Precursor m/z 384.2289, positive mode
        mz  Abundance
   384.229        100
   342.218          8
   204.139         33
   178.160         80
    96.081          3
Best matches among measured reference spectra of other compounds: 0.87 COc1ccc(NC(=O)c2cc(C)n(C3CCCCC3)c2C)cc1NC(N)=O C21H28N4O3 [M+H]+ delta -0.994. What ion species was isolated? [M+H]+. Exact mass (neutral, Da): 383.2209. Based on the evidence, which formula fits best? C22H29N3O3. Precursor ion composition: C22H30N3O3+. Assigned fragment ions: 342.218 C20H28N3O2+, 204.139 C13H18NO+, 178.160 C12H20N+. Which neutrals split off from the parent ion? C2H2O (ketene) to 342.218. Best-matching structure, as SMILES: COc1cc(NC(=O)c2cc(C)n(C3CCCCC3)c2C)ccc1NC(C)=O. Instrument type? Bruker timsTOF Pro 2. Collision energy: 20 eV. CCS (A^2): 208.5.
